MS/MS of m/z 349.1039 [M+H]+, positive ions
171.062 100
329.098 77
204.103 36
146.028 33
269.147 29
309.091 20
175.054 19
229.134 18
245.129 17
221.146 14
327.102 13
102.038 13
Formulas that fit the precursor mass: C14H18F2N2O4S (+3.1 ppm), C14H19ClF2N4S (-6.0 ppm), C8H19Cl2FN8O2 (-7.4 ppm), C12H18ClFN6OS (+8.9 ppm); 108 CHNOPSFCl formulas within 10 ppm
Which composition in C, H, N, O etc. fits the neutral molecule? C14H18F2N2O4S
What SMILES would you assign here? CN1CCC(C(=O)NCCc2ccc(OC(F)F)cc2)S1(=O)=O
Which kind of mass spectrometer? Bruker timsTOF Pro 2
Collision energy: 20 eV
CCS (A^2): 171.7
